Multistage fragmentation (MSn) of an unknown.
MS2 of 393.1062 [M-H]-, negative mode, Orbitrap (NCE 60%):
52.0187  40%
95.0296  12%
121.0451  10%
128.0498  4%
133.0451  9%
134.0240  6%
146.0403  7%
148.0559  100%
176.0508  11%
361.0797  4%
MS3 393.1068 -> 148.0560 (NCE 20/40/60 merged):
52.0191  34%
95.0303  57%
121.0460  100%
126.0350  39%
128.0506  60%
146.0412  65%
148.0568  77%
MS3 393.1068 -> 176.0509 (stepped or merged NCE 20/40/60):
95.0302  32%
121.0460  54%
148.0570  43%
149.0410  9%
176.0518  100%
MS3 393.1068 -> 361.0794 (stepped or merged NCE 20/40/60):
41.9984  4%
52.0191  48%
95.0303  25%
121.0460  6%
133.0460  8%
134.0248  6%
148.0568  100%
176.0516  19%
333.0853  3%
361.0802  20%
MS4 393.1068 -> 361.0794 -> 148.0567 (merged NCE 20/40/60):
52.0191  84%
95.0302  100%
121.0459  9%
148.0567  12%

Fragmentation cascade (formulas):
C19H16F3N2O4- -(C10H9F2NO4)-> C9H7FN-
C19H16F3N2O4- -(CH4O)-> C18H12F3N2O3- -(C9H5F2NO3)-> C9H7FN-
1. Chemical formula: C19H17F3N2O4
2. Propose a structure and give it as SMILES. COC(=O)N1CCc2ccc(F)cc2C1C(=O)Nc1cccc(OC(F)F)c1
